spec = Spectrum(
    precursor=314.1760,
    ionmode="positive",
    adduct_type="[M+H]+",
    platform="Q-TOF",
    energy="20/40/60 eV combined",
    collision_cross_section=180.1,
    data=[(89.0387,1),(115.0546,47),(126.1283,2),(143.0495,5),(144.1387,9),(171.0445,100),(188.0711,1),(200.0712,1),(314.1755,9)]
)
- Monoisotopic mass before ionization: 313.1678
- Write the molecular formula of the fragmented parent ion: C19H24NO3+
- Major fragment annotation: 171.0445 C11H7O2+, 144.1387 C8H18NO+, 115.0546 C9H7+
- m/z 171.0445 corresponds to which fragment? C11H7O2+
- m/z 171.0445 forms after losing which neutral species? C8H17NO
- What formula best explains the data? C19H23NO3
- Double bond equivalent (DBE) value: 9
- Structural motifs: amide; phenol; benzene ring
- Name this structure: 3-hydroxy-N-[2-(2-methyloxan-4-yl)ethyl]naphthalene-2-carboxamide
- Give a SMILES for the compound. CC1CC(CCNC(=O)c2cc3ccccc3cc2O)CCO1
